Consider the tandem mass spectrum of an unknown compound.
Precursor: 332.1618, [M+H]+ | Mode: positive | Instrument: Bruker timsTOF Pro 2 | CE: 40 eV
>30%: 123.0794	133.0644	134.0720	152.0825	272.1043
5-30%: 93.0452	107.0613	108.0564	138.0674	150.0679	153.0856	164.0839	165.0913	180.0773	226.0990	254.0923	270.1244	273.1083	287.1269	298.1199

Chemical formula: C17H21N3O4
Please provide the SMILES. COc1ccc(C2CN(c3nccc(CO)n3)CCO2)cc1OC
